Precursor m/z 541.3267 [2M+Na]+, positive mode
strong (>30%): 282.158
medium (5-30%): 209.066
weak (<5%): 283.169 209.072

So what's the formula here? C15H21N3O
Ion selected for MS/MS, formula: C30H42N6NaO2+
Fragment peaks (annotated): 282.158 C15H21N3NaO+
Connectivity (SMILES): CC(C)N(C)C(=O)NCCc1ccc2[nH]ccc2c1
Compound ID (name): 1-[2-(1H-indol-5-yl)ethyl]-3-methyl-3-(propan-2-yl)urea
Instrument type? Bruker timsTOF Pro 2
Energy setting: 40 eV
CCS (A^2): 223.8
